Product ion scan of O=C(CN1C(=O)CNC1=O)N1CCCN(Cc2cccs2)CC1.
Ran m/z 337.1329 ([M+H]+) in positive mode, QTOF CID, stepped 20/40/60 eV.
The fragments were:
strong (>30%): 97.0111 [C5H5S+]
medium (5-30%): 99.0070 239.1145 [C10H15N4O3+] 337.1338 [C15H21N4O3S+]
